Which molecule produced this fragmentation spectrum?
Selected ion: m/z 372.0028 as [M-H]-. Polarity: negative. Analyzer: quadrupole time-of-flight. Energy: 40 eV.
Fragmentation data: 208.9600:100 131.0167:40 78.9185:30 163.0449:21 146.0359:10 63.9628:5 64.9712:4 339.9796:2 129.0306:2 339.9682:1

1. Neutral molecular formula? C13H16BrN3O3S
2. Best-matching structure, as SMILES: COC(CS(=O)(=O)Nc1ncc2[nH]ccc2c1Br)C1CC1
